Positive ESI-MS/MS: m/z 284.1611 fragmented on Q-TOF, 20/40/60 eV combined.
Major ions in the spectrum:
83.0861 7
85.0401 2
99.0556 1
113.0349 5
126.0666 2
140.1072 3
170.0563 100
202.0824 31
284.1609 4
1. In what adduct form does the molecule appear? [M+H]+
2. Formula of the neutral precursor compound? C13H21N3O4
3. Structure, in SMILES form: COCc1nn(CC(=O)N(C)C2CCCCC2)c(=O)o1
4. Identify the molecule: N-cyclohexyl-2-[5-(methoxymethyl)-2-oxo-2,3-dihydro-1,3,4-oxadiazol-3-yl]-N-methylacetamide
